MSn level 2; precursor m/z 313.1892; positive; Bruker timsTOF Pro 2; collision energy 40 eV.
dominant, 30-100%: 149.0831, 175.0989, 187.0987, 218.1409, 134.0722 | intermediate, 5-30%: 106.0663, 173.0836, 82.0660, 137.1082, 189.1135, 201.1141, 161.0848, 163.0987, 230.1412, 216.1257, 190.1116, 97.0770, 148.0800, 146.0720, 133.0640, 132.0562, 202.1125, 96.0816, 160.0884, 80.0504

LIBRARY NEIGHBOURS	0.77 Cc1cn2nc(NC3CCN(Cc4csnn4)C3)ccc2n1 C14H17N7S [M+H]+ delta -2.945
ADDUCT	[M+H]+
FORMULA	C15H20N8
FRAGMENTS	187.0987 C10H11N4+; 175.0989 C9H11N4+; 149.0831 C7H9N4+
SMILES	c12ccc(NC3CCN(Cc4cnnn4C)C3)nn1cc(C)n2
